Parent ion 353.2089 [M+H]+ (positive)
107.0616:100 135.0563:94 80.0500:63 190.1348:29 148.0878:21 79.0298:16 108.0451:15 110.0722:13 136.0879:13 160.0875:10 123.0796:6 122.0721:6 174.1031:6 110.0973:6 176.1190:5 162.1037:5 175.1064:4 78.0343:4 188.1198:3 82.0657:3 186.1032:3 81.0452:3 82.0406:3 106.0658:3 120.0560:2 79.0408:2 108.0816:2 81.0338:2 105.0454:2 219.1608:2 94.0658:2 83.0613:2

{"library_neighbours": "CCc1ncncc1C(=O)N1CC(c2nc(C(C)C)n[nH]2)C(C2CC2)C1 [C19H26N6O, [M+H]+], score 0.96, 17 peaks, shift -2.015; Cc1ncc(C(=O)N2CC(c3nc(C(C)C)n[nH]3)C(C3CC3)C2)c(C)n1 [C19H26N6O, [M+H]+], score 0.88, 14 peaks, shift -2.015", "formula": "C19H24N6O", "rdbe": "11", "groups": "amide, pyrrolidine, pyrimidine", "smiles": "CCc1ncncc1C(=O)N1CC(c2nc(C3CC3)n[nH]2)C(C2CC2)C1", "instrument": "Bruker timsTOF Pro 2", "collision_energy": "60 eV", "ccs": "185.7"}
